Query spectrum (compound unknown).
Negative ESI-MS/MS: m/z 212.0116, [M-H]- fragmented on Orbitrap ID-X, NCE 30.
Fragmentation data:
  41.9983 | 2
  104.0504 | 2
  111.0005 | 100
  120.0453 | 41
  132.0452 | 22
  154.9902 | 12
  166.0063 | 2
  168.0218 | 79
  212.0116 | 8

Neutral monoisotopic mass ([M-H]-): 212.0116 + 1.0073 = 213.0189 Da
Taking C9H8ClNO3 from the 6 candidates at 5 ppm (-1.9 ppm error, RDBE 6).
Fragment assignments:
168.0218 C8H7ClNO-, loss of carbon dioxide (CO2)
132.0452 C8H6NO-, loss of CHClO2
120.0453 C7H6NO-, loss of C2HClO2
111.0005 C6H4Cl-, loss of C3H3NO3
For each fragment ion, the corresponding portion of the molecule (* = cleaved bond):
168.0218 *CNC(=O)c1ccc(Cl)cc1
132.0452 *CNC(=O)c1ccc(*)cc1
120.0453 *NC(=O)c1ccc(*)cc1
111.0005 *c1ccc(Cl)cc1
The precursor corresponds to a C9H8ClNO3 species with structure O=C(O)CNC(=O)c1ccc(Cl)cc1.
Classification: Carboxylic acids and derivatives
